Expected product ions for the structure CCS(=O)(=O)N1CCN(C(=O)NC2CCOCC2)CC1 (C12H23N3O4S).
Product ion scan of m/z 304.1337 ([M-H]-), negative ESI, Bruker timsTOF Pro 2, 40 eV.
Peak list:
30-100%	85.078 [C4H9N2-]	108.013 [C2H6NO2S-]	149.037 [C4H9N2O2S-]	177.071 [C6H13N2O2S-]
0-5%	64.973	78.972 [HNO2S-]	79.982 [H2NO2S-]
